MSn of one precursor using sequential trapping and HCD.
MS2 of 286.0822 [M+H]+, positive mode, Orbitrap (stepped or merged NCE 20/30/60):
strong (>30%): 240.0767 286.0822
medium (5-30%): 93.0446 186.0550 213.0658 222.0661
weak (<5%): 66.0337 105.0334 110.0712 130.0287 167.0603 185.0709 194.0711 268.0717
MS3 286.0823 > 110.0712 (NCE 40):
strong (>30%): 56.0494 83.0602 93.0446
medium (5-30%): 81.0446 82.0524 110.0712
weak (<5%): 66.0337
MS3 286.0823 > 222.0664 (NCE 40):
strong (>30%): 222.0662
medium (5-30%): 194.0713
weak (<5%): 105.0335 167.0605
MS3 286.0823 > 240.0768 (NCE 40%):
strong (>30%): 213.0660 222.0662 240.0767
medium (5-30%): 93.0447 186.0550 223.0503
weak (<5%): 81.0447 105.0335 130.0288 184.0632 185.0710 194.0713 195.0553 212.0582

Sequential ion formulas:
C14H12N3O4+ -(C9H4O4)-> C5H8N3+
C14H12N3O4+ -(CH4O3)-> C13H8N3O+
C14H12N3O4+ -(CH2O2)-> C13H10N3O2+
- Elemental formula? C14H11N3O4
- Structure, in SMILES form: c1cccc2c1C(=O)N(C(Cc1cnc[nH]1)C(=O)O)C2=O
- Compound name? phathalic-anhydride L-histidine
